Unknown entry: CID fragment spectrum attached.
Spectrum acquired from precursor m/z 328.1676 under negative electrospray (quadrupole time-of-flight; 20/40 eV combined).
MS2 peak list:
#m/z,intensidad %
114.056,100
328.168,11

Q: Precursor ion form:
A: [M-H]-
Q: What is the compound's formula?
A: C18H23N3O3
Q: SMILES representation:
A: Cc1ccc2c(CCNC(=O)NC3CC(C(=O)O)C3)cn(C)c2c1
